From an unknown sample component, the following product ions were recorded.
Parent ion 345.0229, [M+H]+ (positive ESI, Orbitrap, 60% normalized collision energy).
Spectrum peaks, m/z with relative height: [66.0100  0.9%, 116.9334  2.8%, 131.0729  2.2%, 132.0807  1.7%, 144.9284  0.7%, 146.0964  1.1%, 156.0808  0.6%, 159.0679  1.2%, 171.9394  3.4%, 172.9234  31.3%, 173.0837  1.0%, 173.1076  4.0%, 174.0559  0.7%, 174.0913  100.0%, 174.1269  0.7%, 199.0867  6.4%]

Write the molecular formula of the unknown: C16H13BrN2O2
Enter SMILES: Cc1ccc2nc(C)cc(NC(=O)c3ccc(Br)o3)c2c1
